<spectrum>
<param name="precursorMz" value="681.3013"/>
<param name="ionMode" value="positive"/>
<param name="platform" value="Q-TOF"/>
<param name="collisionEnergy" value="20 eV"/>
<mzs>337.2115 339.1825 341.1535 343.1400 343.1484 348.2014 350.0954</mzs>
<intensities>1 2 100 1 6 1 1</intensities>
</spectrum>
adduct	[2M+H]+
neutral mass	340.1457
formula	C16H24N2O4S
